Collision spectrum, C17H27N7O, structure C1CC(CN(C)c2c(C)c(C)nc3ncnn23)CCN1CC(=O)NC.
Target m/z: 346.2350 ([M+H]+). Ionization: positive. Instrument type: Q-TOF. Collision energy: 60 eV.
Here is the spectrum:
strong (>30%): 110.097 169.134
medium (5-30%): 81.070 82.065 94.065 95.073 98.097 101.071 108.081 109.051 138.092 149.082
Collision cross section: 179.3
